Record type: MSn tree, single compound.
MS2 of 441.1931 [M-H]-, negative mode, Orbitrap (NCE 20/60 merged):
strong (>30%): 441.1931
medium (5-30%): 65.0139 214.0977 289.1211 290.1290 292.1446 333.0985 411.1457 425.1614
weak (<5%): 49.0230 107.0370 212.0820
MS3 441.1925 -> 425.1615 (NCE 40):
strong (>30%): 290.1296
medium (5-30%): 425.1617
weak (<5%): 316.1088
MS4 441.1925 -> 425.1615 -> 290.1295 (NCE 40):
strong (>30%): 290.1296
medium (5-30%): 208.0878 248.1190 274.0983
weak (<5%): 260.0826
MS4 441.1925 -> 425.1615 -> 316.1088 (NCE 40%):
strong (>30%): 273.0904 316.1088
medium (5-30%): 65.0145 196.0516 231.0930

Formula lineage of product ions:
C26H25N4O3- -(CH4)-> C25H21N4O3- -(C7H5NO2)-> C18H16N3O-
C26H25N4O3- -(CH4)-> C25H21N4O3- -(C6H7NO)-> C19H14N3O2-
State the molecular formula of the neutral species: C26H26N4O3. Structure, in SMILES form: COc1cccc(NC(=O)c2cnn3c2NC2=C(C(=O)CC(C)(C)C2)C3c2ccccc2)c1.
